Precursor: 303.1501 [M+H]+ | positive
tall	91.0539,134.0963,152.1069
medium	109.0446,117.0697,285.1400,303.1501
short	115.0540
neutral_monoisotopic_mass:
302.1431
State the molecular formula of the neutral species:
C17H19FN2O2
Molecular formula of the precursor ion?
C17H20FN2O2+
Assign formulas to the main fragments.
152.1069 C9H14NO+, 134.0963 C9H12N+, 91.0539 C7H7+
Count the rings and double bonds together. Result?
9
Which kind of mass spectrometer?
Orbitrap ID-X
Which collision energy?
stepped or merged NCE 15/20/60
